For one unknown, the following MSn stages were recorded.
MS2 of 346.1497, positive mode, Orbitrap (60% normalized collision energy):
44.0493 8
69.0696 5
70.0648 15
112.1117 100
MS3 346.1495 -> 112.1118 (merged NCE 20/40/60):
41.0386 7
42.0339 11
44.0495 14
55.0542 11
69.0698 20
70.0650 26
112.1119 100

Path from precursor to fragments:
C17H21FN5S+ -(C10H7FN4S)-> C7H14N+
ADDUCT: [M+H]+
FORMULA: C17H20FN5S
SMILES: CC1CCN(Cc2nnc3n2N=C(c2ccc(F)cc2)CS3)CC1
